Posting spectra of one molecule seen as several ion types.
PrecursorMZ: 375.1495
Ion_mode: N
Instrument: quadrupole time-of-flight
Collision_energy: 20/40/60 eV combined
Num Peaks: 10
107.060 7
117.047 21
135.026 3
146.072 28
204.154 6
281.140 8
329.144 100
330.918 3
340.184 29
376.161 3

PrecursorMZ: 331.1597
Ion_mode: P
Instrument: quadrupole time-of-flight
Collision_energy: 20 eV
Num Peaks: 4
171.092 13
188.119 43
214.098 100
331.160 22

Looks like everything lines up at 330.1513 from 375.1495 as [M+HCOO]-; 330.1524 from 331.1597 as [M+H]+ neutral.
formula: C17H22N4OS
fragments: from the [M+HCOO]- precursor, 329.144 C17H21N4OS-; 281.140 C16H17N4O-; 146.072 C8H8N3-; 117.047 C7H5N2-; 107.060 C6H7N2-
smiles: CSC1(CNC(=O)NCc2nc3ccccc3n2C2CC2)CC1
name: 1-[(1-cyclopropyl-1H-1,3-benzodiazol-2-yl)methyl]-3-{[1-(methylsulfanyl)cyclopropyl]methyl}urea
